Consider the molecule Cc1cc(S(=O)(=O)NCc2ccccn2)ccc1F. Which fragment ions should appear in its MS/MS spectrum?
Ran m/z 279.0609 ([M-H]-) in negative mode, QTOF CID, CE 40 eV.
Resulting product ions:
BIG PEAKS [30-100%]: m/z 109.046
MID-SIZE PEAKS [5-30%]: m/z 173.007	173.012
SMALL PEAKS [0-5%]: m/z 63.963	173.004
CCS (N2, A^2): 163.5
